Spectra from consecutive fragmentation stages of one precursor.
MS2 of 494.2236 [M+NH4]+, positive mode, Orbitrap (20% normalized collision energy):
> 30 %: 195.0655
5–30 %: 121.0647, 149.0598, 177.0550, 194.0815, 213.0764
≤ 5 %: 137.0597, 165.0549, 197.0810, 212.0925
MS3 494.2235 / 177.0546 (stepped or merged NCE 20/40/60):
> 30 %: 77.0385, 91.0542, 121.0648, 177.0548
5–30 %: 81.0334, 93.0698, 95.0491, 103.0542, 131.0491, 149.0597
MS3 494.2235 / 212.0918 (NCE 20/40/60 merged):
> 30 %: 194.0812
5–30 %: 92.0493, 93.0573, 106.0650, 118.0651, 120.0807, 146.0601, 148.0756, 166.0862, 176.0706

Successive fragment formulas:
C21H36NO12+, minus C11H27NO9 gives C10H9O3+
Q: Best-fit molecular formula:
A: C21H32O12
Q: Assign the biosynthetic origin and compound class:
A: Terpenoids; Monoterpenoids; Iridoids monoterpenoids
Q: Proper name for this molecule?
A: Kanokoside A
Q: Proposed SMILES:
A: CC(C)CC(=O)OC1OC=C(COC2OC(CO)C(O)C(O)C2O)C2C3OC3C(O)(CO)C12
